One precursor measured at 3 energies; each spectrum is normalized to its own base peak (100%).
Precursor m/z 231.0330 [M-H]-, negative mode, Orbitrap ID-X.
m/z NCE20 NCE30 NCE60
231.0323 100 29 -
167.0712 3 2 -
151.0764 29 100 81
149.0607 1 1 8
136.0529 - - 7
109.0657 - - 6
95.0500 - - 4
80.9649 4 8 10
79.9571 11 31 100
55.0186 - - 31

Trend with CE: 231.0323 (C9H11O5S-) dominant early, 79.9571 (O3S-) dominant late.
{"formula": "C9H12O5S", "smiles": "Cc1c(OS(=O)(=O)O)cc(C)c(C)c1O"}
